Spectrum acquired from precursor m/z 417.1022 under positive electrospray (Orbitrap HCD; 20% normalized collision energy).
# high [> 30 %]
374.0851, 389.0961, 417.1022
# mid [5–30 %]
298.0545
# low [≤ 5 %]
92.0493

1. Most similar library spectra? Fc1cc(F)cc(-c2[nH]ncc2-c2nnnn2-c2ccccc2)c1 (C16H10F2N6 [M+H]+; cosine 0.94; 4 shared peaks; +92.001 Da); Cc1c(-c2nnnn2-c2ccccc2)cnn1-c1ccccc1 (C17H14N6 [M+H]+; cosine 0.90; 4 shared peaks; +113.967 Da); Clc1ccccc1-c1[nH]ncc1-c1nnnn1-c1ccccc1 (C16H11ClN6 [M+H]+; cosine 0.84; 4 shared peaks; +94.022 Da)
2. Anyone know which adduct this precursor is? [M+H]+
3. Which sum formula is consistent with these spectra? C22H14ClFN6
4. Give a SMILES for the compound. Fc1ccccc1-c1c(-c2nnnn2-c2ccccc2)cnn1-c1cccc(Cl)c1
